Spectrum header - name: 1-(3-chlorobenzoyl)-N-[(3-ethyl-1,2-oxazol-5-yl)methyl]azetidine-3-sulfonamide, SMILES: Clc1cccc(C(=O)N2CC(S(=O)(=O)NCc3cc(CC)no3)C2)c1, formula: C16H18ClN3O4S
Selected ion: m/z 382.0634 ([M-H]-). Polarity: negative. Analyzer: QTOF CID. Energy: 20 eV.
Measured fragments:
Product m/z, RA (%), ion
382.063, 100, C16H17ClN3O4S-
154.006, 89, C7H5ClNO-
194.038, 33, C10H9ClNO-
189.034, 20, C6H9N2O3S-
318.101, 15, 
258.000, 4, C10H9ClNO3S-
180.022, 2, C9H7ClNO-
273.011, 2, C10H10ClN2O3S-
Ion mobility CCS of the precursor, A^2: 192.6
